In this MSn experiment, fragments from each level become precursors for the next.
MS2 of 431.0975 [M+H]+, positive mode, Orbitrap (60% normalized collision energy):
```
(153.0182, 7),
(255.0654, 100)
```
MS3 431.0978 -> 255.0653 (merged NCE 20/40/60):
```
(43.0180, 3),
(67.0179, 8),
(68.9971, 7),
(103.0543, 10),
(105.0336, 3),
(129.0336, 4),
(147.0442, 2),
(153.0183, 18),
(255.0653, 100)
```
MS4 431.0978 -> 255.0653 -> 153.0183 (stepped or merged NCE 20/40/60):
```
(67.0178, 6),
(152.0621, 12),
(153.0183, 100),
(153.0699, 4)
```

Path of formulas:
C21H19O10+ -(C6H8O6)-> C15H11O4+
Q: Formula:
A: C21H18O10
Q: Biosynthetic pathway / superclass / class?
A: Shikimates and Phenylpropanoids / Flavonoids
Q: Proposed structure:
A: c1(-c2cc(=O)c3c(O)cc(OC4OC(C(=O)O)C(O)C(O)C4O)cc3o2)ccccc1
Q: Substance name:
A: Chrysin 7-glucuronide
Q: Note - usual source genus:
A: Scutellaria
